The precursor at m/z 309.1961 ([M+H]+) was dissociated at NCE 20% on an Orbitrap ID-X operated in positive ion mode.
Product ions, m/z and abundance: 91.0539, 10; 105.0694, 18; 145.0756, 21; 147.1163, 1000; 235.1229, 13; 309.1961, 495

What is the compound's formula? C20H24N2O. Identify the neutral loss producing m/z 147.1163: C9H10N2O. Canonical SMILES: CCC(C)c1ccc(Cn2c(C(C)O)nc3ccccc32)cc1.
